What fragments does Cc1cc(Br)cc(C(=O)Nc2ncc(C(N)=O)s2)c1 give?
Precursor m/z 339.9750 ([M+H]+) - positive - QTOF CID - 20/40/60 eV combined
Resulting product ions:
89.039 | 8 C7H5+ / 90.047 | 17 C7H6+ / 168.965 | 55 C7H6Br+ / 196.960 | 100 C8H6BrO+ / 339.975 | 23 C12H11BrN3O2S+
CCS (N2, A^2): 248.1
